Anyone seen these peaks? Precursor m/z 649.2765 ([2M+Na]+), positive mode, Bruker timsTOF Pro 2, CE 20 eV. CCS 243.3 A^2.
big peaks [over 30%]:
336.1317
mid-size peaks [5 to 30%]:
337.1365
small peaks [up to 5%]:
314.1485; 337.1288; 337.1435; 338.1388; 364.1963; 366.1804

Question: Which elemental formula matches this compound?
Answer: C17H19N3O3
